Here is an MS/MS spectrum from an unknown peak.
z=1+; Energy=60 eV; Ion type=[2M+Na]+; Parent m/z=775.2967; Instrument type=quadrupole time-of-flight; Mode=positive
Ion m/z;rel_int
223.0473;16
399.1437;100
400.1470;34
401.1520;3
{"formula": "C21H20N4O3", "smiles": "N#CCCCOc1cccc(NC(=O)CCc2nc3ccccc3c(=O)[nH]2)c1"}
